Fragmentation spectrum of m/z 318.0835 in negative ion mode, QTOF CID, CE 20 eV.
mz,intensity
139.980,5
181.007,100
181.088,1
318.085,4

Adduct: [M-H]-
Formula: C14H14FN5OS
Fragments: 181.007 C5H3N5OS-
Smiles: CCC(Sc1nnc2nc(O)c(C)nn12)c1ccc(F)cc1
Name: 3-{[1-(4-fluorophenyl)propyl]sulfanyl}-6-methyl-[1,2,4]triazolo[4,3-b][1,2,4]triazin-7-ol
